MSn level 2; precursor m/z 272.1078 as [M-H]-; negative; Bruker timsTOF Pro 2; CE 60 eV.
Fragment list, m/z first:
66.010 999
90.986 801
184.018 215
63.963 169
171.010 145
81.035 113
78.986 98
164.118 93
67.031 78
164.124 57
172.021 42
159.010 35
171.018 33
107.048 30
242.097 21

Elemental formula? C11H19N3O3S. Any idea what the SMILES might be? O=S(=O)(CCO)c1nc(CCC2CCCC2)n[nH]1.
